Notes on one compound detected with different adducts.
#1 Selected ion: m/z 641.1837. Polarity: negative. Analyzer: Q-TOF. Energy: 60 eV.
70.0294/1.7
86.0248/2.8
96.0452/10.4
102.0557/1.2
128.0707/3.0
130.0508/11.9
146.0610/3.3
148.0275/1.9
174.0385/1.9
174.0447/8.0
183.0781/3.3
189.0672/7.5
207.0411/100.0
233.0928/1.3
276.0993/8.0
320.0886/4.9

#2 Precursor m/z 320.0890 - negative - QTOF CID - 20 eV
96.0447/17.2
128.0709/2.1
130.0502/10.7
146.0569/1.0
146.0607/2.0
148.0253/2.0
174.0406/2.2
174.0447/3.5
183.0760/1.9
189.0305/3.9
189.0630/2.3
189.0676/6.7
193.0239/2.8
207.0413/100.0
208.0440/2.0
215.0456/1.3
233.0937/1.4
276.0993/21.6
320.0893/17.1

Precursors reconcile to 321.0955 from 641.1837 as [2M-H]-, 321.0963 from 320.0890 as [M-H]-.
Neutral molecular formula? C14H15N3O6. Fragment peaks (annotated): from the [2M-H]- precursor, 320.0886 C14H14N3O6-, 276.0993 C13H14N3O4-, 207.0411 C9H7N2O4-, 130.0508 C5H8NO3-, 96.0452 C5H6NO-. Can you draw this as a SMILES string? O=C(O)C1COCCN1C(=O)CCc1nc(-c2ccco2)no1.
